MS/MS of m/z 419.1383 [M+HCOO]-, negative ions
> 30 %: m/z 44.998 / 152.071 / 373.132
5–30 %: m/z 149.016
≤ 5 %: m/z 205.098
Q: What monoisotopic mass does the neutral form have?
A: 374.1397
Q: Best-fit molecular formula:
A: C20H23ClN2O3
Q: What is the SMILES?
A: CC(C(=O)NC1CCc2cc(Cl)ccc21)N1C(=O)C2CCCCC2C1=O
Q: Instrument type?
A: Orbitrap ID-X
Q: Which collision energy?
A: NCE 15/20/60 merged
